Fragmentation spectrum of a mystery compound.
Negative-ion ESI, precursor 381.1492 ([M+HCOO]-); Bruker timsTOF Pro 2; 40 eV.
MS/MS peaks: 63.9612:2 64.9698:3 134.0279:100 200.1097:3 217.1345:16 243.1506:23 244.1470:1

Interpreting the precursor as [M+HCOO]- gives M = 381.1492 - 44.9982, i.e. 336.1510 Da.
10 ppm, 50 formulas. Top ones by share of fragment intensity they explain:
C17H24N2O3S +0.7 ppm, 100%
C11H25N6O2PS +3.8 ppm, 100%
C15H29O4PS -4.2 ppm, 97%
C10H21FN8O2S +5.3 ppm, 100%
C15H21FN6S -6.7 ppm, 100%
Equal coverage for C17H24N2O3S and C15H21FN6S in the MS/MS; the formula we report is C17H24N2O3S (+0.7 ppm, RDBE 7).
Peak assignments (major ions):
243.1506 C15H19N2O-, loss of C3H6O4S
217.1345 C13H17N2O-, loss of C5H8O4S
200.1097 C13H14NO-, loss of C5H11NO4S
134.0279 C4H8NO2S-, loss of C14H17NO3
64.9698 HO2S-, loss of C18H24N2O3
Substructure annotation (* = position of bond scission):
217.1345 *N(*)C(=O)NCC1(C)CCCc2ccccc21
200.1097 *C(=O)NCC1(C)CCCc2ccccc21
134.0279 *N1CCS(=O)(=O)CC1
Record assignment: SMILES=C1CCc2ccccc2C1(C)CNC(=O)N1CCS(=O)(=O)CC1; formula=C17H24N2O3S
